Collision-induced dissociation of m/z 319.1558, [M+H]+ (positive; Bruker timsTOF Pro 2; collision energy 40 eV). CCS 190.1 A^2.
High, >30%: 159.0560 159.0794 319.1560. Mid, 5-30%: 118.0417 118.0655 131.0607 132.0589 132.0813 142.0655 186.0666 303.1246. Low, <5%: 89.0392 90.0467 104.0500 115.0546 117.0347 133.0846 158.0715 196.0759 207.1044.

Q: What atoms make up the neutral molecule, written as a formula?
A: C19H18N4O
Q: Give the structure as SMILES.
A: Cc1cc(C(=O)N2CC(C)c3ccccc32)ccc1-n1cncn1
